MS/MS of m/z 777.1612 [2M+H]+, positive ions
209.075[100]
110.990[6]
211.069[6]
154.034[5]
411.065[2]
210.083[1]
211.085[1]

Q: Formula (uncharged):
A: C18H17ClN4O2S
Q: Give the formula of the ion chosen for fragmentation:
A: C36H35Cl2N8O4S2+
Q: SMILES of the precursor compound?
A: O=C(c1cccs1)N1CCN(Cc2nnc(-c3ccccc3Cl)o2)CC1
Q: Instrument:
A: Bruker timsTOF Pro 2
Q: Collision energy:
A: 60 eV
Q: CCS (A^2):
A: 264.7
